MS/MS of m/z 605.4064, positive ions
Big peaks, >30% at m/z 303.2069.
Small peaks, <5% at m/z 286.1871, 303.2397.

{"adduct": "[2M+H]+", "neutral_mass": "302.1994", "formula": "C18H26N2O2", "instrument": "Bruker timsTOF Pro 2", "collision_energy": "20 eV", "ccs": "246.4"}
